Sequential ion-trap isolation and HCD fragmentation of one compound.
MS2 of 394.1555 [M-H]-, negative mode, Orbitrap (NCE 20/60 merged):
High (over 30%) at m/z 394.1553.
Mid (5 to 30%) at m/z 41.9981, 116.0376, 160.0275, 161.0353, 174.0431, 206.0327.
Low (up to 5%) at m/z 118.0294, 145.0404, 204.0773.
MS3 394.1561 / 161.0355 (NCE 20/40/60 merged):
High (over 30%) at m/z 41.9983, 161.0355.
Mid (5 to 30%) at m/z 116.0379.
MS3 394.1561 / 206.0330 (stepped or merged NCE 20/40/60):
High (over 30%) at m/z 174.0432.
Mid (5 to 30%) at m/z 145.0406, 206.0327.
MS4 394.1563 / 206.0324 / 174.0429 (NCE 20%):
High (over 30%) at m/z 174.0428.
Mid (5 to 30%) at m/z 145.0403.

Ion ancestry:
C22H21FN3O3-, minus C14H16FNO gives C8H5N2O2-
Q: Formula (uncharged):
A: C22H22FN3O3
Q: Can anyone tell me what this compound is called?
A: Ketanserin
Q: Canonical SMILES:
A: O=C(c1ccc(F)cc1)C1CCN(CCn2c(=O)[nH]c3ccccc3c2=O)CC1
